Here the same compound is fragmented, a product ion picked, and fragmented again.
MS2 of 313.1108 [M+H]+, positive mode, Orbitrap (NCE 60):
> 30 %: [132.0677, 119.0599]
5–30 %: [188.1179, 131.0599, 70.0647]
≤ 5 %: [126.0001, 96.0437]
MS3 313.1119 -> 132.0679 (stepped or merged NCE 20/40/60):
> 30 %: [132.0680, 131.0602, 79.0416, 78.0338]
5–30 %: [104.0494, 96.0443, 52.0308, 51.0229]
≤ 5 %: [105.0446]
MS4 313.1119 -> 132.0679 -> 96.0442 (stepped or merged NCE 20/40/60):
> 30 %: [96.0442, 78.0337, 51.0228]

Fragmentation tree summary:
C16H17N4OS+ -(C8H9N2OS)-> C8H8N2+
Provide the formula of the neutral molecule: C16H16N4OS
Write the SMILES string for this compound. O=C(Nc1cccs1)N(Cc1cnc2ccccn12)C1CC1
